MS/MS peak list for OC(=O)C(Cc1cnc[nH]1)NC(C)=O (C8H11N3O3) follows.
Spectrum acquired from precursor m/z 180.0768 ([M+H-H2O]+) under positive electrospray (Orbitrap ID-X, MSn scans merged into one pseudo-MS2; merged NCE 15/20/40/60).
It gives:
strong (>30%): 56.0495 [C3H6N+] 83.0603 101.0030 110.0713
medium (5-30%): 81.0447 [C4H5N2+] 82.0526 [C4H6N2+] 89.9984 93.0447 152.0819
weak (<5%): 43.0178 [C2H3O+]
